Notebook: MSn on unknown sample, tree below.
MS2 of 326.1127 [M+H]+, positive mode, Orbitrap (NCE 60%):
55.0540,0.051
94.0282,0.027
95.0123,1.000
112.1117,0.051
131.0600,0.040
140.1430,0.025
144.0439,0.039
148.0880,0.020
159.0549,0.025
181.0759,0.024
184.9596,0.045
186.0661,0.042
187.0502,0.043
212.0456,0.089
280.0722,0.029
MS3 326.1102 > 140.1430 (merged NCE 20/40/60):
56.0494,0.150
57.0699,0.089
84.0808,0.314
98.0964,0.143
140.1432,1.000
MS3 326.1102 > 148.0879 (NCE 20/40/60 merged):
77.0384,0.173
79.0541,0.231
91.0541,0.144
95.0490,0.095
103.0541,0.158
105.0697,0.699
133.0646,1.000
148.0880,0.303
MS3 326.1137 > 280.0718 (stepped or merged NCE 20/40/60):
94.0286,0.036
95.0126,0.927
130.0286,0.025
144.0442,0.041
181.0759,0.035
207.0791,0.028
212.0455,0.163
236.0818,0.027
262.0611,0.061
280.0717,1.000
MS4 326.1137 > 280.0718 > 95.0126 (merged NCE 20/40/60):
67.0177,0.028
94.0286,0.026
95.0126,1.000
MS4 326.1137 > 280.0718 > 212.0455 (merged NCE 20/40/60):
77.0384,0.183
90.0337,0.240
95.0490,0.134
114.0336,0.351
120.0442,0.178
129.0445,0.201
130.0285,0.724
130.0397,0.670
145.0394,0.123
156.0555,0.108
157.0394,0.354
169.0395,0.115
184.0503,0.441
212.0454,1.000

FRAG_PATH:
C17H16N3O4+ -(C2H6O)-> C15H10N3O3+ -(C10H7N3O)-> C5H3O2+
C17H16N3O4+ -(C2H6O)-> C15H10N3O3+ -(C4H4O)-> C11H6N3O2+
{"formula": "C17H15N3O4", "smiles": "CCOC(=O)c1cnn(-c2ccccc2)c1NC(=O)c1ccco1"}
